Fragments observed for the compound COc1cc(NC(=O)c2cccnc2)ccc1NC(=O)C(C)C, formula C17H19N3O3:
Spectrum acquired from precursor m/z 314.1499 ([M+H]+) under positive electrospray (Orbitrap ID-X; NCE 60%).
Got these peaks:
- +++ [above 30% of base peak]: 41.0387 [C3H5+] 43.0543 [C3H7+] 106.0291 [C6H4NO+] 123.0556 [C6H7N2O+] 229.0860
- ++ [5-30%]: 78.0340 [C5H4N+] 125.0475 244.1096 [C13H14N3O2+]
